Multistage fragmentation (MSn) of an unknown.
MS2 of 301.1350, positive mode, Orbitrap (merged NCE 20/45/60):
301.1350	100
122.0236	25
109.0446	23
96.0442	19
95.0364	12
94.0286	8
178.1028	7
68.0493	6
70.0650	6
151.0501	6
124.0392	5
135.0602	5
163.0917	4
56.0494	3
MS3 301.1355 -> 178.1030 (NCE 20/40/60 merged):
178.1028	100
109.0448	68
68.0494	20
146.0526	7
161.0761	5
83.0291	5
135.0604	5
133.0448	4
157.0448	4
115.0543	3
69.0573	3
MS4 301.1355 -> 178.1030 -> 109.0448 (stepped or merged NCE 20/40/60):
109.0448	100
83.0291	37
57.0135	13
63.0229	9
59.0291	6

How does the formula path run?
C17H18FN2O2+ -(C6H5NO2)-> C11H13FN+ -(C4H7N)-> C7H6F+
- Which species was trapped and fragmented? [M+H]+
- Which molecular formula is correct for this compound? C17H17FN2O2
- SMILES: O=C(c1cc[nH]c(=O)c1)N1CCC(Cc2ccc(F)cc2)C1
